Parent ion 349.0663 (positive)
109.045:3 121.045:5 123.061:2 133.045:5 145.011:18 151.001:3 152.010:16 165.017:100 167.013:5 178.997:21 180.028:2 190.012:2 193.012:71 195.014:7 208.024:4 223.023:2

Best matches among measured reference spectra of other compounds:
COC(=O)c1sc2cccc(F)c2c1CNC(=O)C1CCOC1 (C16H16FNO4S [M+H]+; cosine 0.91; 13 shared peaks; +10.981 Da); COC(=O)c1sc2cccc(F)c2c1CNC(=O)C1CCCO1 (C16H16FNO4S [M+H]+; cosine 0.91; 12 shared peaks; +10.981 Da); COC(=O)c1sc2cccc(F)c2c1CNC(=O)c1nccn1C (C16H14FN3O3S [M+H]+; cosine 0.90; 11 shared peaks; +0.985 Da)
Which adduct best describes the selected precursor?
[M+H]+
Candidate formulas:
C15H12N2O8 (-1.0 ppm), C12H20F3O2PS2 (-1.2 ppm), C16H13FN2O4S (+2.9 ppm), C10H22Cl2N4OS2 (-6.3 ppm); 131 CHNOPSFCl formulas within 10 ppm
What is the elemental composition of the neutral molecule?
C16H13FN2O4S
Structure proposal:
COC(=O)c1sc2cccc(F)c2c1CNC(=O)Cc1ccon1
Which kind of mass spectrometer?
Bruker timsTOF Pro 2
CE:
60 eV
Collision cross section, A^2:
170.6
